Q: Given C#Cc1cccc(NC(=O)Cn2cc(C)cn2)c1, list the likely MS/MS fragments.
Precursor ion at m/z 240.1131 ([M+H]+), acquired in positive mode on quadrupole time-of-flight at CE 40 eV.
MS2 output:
83.061 2 C4H7N2+
95.061 100 C5H7N2+
103.055 6 C8H7+
130.066 12 C9H8N+
